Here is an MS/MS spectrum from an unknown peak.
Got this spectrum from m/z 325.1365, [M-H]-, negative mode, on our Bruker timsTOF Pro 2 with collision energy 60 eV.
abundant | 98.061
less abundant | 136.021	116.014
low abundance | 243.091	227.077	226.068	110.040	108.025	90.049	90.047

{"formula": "C19H19FN2O2", "smiles": "O=C(NCc1ccc(C(=O)Nc2ccc(F)cc2)cc1)C1CC1C", "name": "N-(4-fluorophenyl)-4-{[(2-methylcyclopropyl)formamido]methyl}benzamide"}
